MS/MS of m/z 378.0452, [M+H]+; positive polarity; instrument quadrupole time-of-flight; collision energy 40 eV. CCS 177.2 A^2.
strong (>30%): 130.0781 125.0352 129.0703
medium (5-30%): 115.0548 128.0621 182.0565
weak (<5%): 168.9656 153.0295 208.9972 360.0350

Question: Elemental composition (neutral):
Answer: C16H16BrN3O3
Question: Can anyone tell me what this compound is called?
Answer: 1-{2-[2-(2-bromophenyl)pyrrolidin-1-yl]-2-oxoethyl}-1H-pyrazole-4-carboxylic acid
Question: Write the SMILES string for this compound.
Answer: O=C(O)c1cnn(CC(=O)N2CCCC2c2ccccc2Br)c1
